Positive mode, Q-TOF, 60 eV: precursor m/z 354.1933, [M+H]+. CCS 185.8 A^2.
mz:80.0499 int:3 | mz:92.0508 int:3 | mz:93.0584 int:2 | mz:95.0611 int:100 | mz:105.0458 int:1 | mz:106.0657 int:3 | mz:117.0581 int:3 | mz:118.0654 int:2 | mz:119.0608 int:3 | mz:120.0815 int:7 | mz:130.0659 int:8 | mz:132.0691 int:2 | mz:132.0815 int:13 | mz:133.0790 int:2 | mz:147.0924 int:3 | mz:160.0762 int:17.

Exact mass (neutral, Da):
353.1852
Best-fit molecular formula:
C19H23N5O2
Which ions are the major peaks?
160.0762 C10H10NO+; 147.0924 C9H11N2+; 132.0815 C9H10N+; 130.0659 C9H8N+; 120.0815 C8H10N+; 117.0581 C8H7N+; 95.0611 C5H7N2+; 92.0508 C6H6N+
Proposed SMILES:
Cn1cc(CNC(=O)C2CCC(=O)N(C3CC3)C2c2ccncc2)cn1
